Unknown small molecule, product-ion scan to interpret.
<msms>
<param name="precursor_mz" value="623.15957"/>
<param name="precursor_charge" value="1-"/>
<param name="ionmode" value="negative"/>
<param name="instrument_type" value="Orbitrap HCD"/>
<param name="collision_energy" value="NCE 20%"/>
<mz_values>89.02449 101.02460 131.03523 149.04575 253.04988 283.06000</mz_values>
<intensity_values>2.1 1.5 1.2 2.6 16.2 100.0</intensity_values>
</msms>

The [M+HCOO]- assignment implies a neutral mass of 623.15957 - 44.9982 = 578.1614 Da.
Neutral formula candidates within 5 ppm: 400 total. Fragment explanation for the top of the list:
C28H32Cl2F4O4 0.0 ppm, 100%
C25H20F6N8O2 0.0 ppm, 100%
C29H24F2N4O7 +0.1 ppm, 100%
C25H29F3O12 +0.4 ppm, 100%
C27H30O14 -3.8 ppm, 100%
Candidate C27H30O14 preferred (-3.8 ppm, RDBE 13); candidates such as C25H29F3O12 achieve the same coverage only with more heteroatom kinds.
Major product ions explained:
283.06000 C16H11O5-, loss of C12H20O11
253.04988 C15H9O4-, loss of C13H22O12
The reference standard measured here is damnacanthol-3-O-beta-primeveroside, C27H30O14, COc1c(CO)c(OC2OC(COC3OCC(O)C(O)C3O)C(O)C(O)C2O)cc2c1C(=O)c1ccccc1C2=O.
Class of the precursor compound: Benzenoids > Anthracenes > Anthraquinones
Most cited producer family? Rubiaceae
